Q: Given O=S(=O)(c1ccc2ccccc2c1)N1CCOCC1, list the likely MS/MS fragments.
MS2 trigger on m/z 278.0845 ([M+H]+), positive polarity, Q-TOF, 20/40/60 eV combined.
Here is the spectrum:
**DOMINANT** 127.0548 [C10H7+]
**INTERMEDIATE** 191.0170 [C10H7O2S+]	86.0601 [C4H8NO+]	278.0851 [C14H16NO3S+]
**MINOR** 77.0386 [C6H5+]	126.0471 [C10H6+]	155.0607
